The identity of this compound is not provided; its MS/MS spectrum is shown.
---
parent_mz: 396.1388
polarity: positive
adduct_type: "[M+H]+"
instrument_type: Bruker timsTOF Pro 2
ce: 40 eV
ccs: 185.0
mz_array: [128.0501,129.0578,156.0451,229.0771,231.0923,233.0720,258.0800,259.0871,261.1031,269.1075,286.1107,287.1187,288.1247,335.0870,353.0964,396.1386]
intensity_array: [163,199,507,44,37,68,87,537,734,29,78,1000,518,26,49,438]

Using [M+H]+, the arithmetic 396.1388 - 1.0073 gives 395.1315 Da for M.
Taking C21H21N3O3S from the 136 candidates at 10 ppm (+2.9 ppm error, RDBE 13).
Formulas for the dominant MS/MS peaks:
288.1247 C19H16N2O+, loss of C2H6NO2S
287.1187 C19H15N2O+, loss of C2H7NO2S
261.1031 C17H13N2O+, loss of C4H9NO2S
259.0871 C17H11N2O+, loss of C4H11NO2S
156.0451 C10H6NO+, loss of C11H16N2O2S
129.0578 C9H7N+, loss of C12H15N2O3S
128.0501 C9H6N+, loss of C12H16N2O3S
Putative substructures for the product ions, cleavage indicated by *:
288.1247 *c1ccc2c(c1)N(C(=O)c1ccnc3ccccc13)CCC2
287.1187 *c1ccc2c(c1)N(C(=O)c1ccnc3ccccc13)CCC2
156.0451 *C(=O)c1ccnc2ccccc12
129.0578 *c1ccnc2ccccc12
Record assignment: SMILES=CN(C)S(=O)(=O)c1ccc2c(c1)N(C(=O)c1ccnc3ccccc13)CCC2; formula=C21H21N3O3S
